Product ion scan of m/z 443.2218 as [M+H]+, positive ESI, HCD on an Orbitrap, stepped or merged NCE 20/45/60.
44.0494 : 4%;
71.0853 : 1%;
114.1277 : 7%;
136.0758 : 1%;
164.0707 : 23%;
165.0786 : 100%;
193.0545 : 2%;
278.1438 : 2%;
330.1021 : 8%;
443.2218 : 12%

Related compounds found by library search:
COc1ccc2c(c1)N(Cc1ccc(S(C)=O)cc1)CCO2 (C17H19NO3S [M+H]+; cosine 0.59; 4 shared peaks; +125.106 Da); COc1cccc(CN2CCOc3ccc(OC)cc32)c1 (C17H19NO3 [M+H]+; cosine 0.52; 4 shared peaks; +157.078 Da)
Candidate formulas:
C22H30N6O2S (-1.3 ppm), C22H27F5N4 (-2.4 ppm), C30H26N4 (-2.8 ppm), C15H32F5N4O3P (+3.0 ppm), C22H32F6S (+3.7 ppm); 70 CHNOPSFCl formulas within 5 ppm
Best-fit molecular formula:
C22H30N6O2S
What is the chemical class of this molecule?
Thioethers / Aryl thioethers
Translate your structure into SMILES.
CN(C)c1cc2c(cc1Sc1nc3c(N)nccc3n1CCNCC(C)(C)C)OCO2
